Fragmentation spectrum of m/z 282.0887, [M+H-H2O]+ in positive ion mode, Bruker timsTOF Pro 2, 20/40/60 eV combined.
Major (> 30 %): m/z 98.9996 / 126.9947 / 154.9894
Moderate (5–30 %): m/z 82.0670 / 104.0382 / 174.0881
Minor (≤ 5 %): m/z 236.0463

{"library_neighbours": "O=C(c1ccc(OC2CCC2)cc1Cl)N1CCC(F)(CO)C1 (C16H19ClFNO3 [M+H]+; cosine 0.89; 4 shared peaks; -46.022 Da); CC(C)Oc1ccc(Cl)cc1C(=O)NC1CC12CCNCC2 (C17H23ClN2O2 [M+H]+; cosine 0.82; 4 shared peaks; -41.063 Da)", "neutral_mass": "299.0924", "candidate_formulas": "C14H18ClNO4 (-1.5 ppm), C15H13N3O4 (+4.6 ppm), C12H17ClF3NO2 (+6.7 ppm), C16H14FN3S (+9.2 ppm); 40 CHNOPSFCl formulas within 10 ppm", "formula": "C14H18ClNO4", "fragments": "236.0463 C12H11ClNO2+, 154.9894 C7H4ClO2+, 126.9947 C6H4ClO+, 98.9996 C5H4Cl+", "smiles": "C1C(OCC)CC1(O)CNC(=O)c1ccc(Cl)c(O)c1"}
